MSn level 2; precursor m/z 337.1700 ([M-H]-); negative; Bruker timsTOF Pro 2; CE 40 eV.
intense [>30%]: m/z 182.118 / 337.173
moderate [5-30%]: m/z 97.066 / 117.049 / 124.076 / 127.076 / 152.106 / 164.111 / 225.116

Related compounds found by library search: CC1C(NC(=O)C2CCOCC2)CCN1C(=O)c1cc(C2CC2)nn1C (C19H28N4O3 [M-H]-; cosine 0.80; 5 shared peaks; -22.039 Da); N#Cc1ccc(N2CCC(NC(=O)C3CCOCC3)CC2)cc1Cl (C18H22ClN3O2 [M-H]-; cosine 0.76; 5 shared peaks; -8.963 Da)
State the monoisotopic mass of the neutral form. 338.1776
Formula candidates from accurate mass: C15H28ClFN2O3 (+0.1 ppm), C16H26N4O2S (-1.1 ppm), C24H22N2 (-3.0 ppm), C17H27N2O3P (+4.0 ppm), C12H22N10S (+6.8 ppm); 36 CHNOPSFCl formulas within 10 ppm
Give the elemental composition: C16H26N4O2S
Formula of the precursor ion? C16H25N4O2S-
Which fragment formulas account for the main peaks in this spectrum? 182.118 C10H16NO2-; 127.076 C7H11O2-; 124.076 C7H10NO-; 97.066 C6H9O-
Identify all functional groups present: amide, piperidine
Connectivity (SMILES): CC(C)c1nnc(N2CCC(NC(=O)C3CCOCC3)CC2)s1
